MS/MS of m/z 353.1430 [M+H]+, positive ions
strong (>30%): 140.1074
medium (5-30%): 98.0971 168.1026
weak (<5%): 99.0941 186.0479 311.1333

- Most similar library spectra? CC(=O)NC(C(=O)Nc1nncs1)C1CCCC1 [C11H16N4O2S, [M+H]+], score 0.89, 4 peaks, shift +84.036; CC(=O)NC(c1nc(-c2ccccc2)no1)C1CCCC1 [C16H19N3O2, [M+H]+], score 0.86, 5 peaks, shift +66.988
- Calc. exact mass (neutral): 352.1354
- Predicted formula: C18H22ClFN2O2
- Exercise: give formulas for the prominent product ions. 168.1026 C9H14NO2+; 140.1074 C8H14NO+; 98.0971 C6H12N+
- Name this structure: (2R)-N-[(1R,2S)-2-(4-chloro-3-fluorophenyl)cyclopropyl]-3-cyclobutyl-2-acetamidopropanamide
- Please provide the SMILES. CC(=O)NC(CC1CCC1)C(=O)NC1CC1c1ccc(Cl)c(F)c1
- Which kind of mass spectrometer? Bruker timsTOF Pro 2
- Collision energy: 20 eV
- CCS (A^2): 270.5
